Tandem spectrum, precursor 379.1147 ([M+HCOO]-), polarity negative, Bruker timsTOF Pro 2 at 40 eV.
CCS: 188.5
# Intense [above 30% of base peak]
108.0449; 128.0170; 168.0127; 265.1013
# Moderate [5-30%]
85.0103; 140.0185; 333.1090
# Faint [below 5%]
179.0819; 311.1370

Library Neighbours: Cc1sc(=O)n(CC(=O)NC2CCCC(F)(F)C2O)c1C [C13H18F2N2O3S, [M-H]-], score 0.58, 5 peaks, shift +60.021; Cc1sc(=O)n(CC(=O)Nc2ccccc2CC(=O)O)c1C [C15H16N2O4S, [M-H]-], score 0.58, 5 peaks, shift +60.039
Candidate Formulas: C14H20F2N2O3S (+0.7 ppm), C9H24ClN4O5P (-2.4 ppm), C16H21ClF2O3 (+5.3 ppm); 76 CHNOPSFCl formulas within 10 ppm
Formula: C14H20F2N2O3S
Fragments: 333.1090 C14H19F2N2O3S-; 265.1013 C13H17N2O2S-; 168.0127 C7H6NO2S-
Groups: amide; thiazole
Smiles: Cc1sc(=O)n(CC(=O)NC2CCC(OC(F)F)CC2)c1C
Name: N-[4-(difluoromethoxy)cyclohexyl]-2-(4,5-dimethyl-2-oxo-2,3-dihydro-1,3-thiazol-3-yl)acetamide
